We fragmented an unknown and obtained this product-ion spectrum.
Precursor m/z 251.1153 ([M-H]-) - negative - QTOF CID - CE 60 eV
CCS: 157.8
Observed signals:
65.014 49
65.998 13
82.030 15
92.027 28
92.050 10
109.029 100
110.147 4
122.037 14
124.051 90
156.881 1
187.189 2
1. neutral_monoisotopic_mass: 252.1222
2. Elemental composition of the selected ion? C11H15N4O3-
3. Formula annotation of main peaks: 124.051 C5H6N3O-, 109.029 C6H5O2-, 92.027 C4H2N3-, 82.030 C4H4NO-, 65.014 C3HN2-
4. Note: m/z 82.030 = C4H4NO-
5. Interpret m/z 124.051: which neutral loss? C6H9NO2
6. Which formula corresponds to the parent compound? C11H16N4O3
7. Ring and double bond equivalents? 6
8. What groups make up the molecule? alcohol; methoxy; urea; pyrimidine
9. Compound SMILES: COc1nccc(NC(=O)N(CCO)C2CC2)n1
